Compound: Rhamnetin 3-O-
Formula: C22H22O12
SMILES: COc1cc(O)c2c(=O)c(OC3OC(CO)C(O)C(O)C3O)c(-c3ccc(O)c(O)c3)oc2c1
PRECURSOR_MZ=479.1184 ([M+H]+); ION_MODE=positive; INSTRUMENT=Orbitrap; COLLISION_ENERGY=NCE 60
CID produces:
[317.066,100] [C16H13O7+]
[85.028,21] [C4H5O2+]
[167.034,19]
[243.065,19] [C14H11O4+]
[274.047,15] [C14H10O6+]
[302.042,13] [C15H10O7+]
[137.023,13]
[271.060,12] [C15H11O5+]
[69.033,11] [C4H5O+]
[179.034,10] [C9H7O4+]
[97.028,8] [C5H5O2+]
[215.071,7]
[61.028,6] [C2H5O2+]
[81.033,5] [C5H5O+]
[121.028,5]
[299.055,5] [C16H11O6+]
